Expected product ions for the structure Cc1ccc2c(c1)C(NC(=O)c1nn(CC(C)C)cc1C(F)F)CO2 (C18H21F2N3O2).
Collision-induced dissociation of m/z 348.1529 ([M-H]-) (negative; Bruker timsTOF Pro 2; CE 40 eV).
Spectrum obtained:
strong (>30%): 133.0771
medium (5-30%): 107.0504 118.0539 131.0508 132.0464 153.0834 173.0898 305.1485
